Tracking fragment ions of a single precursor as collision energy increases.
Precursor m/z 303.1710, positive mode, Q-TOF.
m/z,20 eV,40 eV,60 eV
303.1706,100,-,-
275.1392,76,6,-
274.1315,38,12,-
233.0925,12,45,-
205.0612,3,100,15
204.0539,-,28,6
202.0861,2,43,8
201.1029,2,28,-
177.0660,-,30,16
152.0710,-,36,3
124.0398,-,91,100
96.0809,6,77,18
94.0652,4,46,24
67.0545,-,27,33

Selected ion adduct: [M+H]+
Which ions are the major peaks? 275.1392 C15H19N2O3+, 274.1315 C15H18N2O3+, 233.0925 C12H13N2O3+, 202.0861 C12H12NO2+, 201.1029 C12H13N2O+, 152.0710 C8H10NO2+, 96.0809 C6H10N+, 94.0652 C6H8N+
Proposed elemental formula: C17H22N2O3
Structure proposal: CCOc1ccc(NC(=O)C2(C#N)CCCC2)cc1OCC
